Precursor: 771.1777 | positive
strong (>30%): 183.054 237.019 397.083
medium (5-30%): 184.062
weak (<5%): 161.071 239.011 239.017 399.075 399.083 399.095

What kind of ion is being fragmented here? [2M+Na]+. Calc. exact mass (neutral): 374.0936. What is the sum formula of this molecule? C18H18N2O5S. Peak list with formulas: 397.083 C18H18N2NaO5S+, 237.019 C9H10NaO4S+, 183.054 C9H8N2NaO+. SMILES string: CN1C(=O)CN(S(=O)(=O)c2cc(C(=O)O)cc(C)c2C)c2ccccc21. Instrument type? Bruker timsTOF Pro 2. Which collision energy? 60 eV. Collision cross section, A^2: 256.3.
